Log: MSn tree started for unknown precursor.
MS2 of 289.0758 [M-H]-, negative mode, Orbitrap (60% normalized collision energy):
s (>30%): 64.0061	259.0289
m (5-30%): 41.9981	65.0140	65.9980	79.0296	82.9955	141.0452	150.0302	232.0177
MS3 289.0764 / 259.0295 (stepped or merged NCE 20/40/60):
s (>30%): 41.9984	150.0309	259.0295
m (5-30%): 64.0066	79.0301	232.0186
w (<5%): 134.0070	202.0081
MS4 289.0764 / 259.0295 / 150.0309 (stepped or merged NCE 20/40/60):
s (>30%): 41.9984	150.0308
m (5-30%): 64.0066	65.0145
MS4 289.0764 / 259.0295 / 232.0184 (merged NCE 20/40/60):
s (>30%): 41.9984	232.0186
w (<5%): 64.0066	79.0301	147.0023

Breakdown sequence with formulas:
C13H13N4O2S-, minus C2H6 gives C11H7N4O2S-, minus C5H3NS gives C6H4N3O2-
C13H13N4O2S-, minus C2H6 gives C11H7N4O2S-, minus CHN gives C10H6N3O2S-
Determine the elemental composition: C13H14N4O2S. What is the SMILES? CC(Nc1c(C#N)c(=O)n(C)c(=O)n1C)c1ccsc1.
